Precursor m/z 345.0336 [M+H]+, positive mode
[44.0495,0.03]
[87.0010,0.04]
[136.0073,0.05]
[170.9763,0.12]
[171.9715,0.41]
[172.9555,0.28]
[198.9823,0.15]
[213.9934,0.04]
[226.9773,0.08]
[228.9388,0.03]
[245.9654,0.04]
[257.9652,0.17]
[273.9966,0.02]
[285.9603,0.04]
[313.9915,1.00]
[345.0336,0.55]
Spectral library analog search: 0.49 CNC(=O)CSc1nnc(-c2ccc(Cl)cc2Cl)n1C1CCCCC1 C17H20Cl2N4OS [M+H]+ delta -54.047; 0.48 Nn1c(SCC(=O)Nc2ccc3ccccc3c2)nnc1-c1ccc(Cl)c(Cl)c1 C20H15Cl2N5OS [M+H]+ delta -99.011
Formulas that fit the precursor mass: C13H14Cl2N4OS (-0.6 ppm), C16H6F6O2 (-2.5 ppm), C10H14ClF5O3S (-2.6 ppm), C10H11ClF6O4 (+3.8 ppm); 68 CHNOPSFCl formulas within 5 ppm
What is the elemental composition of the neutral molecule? C13H14Cl2N4OS
Annotated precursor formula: C13H15Cl2N4OS+
Which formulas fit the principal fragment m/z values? 313.9915 C12H10Cl2N3OS+; 285.9603 C10H6Cl2N3OS+; 257.9652 C9H6Cl2N3S+; 245.9654 C8H6Cl2N3S+; 213.9934 C8H6Cl2N3+
Elucidated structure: C(C)n1c(SCC(=O)NC)nnc1-c1ccc(Cl)cc1Cl
Instrument: Orbitrap ID-X
CE: NCE 20/30/60 merged
